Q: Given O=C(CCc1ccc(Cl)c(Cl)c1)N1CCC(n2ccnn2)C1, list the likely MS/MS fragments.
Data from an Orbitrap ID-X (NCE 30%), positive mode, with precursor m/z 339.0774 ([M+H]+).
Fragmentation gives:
70.065(100)  94.065(4)  111.091(4)  139.098(7)  158.976(2)  172.992(5)  270.045(9)  339.077(5)
